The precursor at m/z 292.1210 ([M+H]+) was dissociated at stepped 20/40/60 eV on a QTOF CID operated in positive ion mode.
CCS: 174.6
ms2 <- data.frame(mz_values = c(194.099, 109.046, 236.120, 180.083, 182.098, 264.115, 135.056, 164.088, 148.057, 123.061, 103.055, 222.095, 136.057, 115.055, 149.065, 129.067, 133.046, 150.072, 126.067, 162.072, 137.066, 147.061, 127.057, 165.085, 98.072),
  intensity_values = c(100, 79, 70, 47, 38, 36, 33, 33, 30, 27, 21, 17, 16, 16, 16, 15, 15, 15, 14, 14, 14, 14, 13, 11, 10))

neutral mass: 291.1132
precursor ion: C13H15FN5O2+
fragments: 194.099 C11H13FNO+, 182.098 C10H13FNO+, 180.083 C10H11FNO+, 164.088 C10H11FN+, 109.046 C7H6F+
diagnostic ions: 109.046 = fluorobenzyl
formula: C13H14FN5O2
rdbe: 9
groups: amide, benzene ring, morpholine, aryl fluoride
smiles: O=C(Cn1cnnn1)N1CCOC(c2ccc(F)cc2)C1
